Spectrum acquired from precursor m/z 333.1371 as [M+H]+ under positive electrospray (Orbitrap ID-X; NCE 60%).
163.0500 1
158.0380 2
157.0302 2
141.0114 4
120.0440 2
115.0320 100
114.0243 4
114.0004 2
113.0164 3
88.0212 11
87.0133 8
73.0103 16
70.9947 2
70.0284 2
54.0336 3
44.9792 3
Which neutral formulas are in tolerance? C14H22FN2O4P (-0.9 ppm), C13H26F2O3S2 (+2.0 ppm), C16H20N4O2S (-2.6 ppm); 33 CHNOPSFCl formulas within 5 ppm. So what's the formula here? C16H20N4O2S. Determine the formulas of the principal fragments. 141.0114 C5H5N2OS+; 115.0320 C4H7N2S+; 114.0243 C4H6N2S+. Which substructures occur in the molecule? amide, benzene ring, thiazole. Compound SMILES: c1cc(OCCCC)ccc1C=NNC(=O)c1sc(N)nc1C.
